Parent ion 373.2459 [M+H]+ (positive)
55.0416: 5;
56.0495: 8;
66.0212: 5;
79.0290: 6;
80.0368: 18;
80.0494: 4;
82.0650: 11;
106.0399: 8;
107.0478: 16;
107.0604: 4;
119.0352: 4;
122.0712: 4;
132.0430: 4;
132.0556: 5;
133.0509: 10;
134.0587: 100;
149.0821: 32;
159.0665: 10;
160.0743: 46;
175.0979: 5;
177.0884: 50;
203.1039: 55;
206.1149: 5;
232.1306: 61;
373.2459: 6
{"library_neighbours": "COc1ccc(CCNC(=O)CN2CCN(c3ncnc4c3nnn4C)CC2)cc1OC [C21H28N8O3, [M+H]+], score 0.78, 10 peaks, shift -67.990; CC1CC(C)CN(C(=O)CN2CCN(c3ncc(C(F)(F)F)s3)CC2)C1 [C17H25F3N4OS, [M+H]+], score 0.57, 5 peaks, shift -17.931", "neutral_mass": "372.2386", "formula": "C18H28N8O", "fragments": "232.1306 C10H14N7+, 203.1039 C9H11N6+, 177.0884 C7H9N6+", "smiles": "CC1CCC(NC(=O)CN2CCN(c3ncnc4c3nnn4C)CC2)CC1", "instrument": "Orbitrap ID-X, MSn scans merged into one pseudo-MS2", "collision_energy": "merged NCE 20/30/40/60"}
